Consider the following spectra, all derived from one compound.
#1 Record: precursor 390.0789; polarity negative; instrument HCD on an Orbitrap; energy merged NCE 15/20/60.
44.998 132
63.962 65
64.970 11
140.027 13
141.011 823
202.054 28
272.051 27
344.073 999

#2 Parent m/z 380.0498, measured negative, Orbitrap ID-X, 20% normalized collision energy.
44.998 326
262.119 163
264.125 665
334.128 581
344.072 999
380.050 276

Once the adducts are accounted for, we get 345.0807 from 390.0789 as [M+HCOO]-; 345.0804 from 380.0498 as [M+Cl]-.
Formula: C15H20ClNO4S
Fragments: from the [M+Cl]- precursor, 344.072 C15H19ClNO4S-
Smiles: Cc1ccc(Cl)c(OC(C)C(=O)NC2CCS(=O)(=O)CC2)c1
